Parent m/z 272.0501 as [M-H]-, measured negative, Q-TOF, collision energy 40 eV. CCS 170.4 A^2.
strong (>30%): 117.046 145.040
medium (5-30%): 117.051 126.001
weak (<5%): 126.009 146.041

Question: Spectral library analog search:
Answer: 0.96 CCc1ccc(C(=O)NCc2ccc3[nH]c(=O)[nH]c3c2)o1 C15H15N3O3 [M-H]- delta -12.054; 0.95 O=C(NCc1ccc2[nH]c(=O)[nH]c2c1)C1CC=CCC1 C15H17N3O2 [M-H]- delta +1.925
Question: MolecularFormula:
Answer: C13H11N3O2S
Question: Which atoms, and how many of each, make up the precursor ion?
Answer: C13H10N3O2S-
Question: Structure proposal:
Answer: O=C(NCc1ccc2[nH]c(=O)[nH]c2c1)c1cccs1
